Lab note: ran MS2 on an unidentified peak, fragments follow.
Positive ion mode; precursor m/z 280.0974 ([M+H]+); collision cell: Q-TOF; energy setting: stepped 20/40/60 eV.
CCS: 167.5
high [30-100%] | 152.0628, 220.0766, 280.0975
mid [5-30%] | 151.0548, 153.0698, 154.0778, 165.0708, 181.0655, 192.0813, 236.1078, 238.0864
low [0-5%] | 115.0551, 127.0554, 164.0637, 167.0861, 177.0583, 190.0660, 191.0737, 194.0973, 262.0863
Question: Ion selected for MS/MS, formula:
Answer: C17H14NO3+
Question: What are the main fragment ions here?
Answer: 220.0766 C15H10NO+, 192.0813 C14H10N+, 152.0628 C12H8+
Question: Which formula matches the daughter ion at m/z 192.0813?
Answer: C14H10N+
Question: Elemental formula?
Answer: C17H13NO3
Question: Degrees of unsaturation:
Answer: 12
Question: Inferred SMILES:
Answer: Cc1onc(-c2ccc(-c3ccccc3)cc2)c1C(=O)O
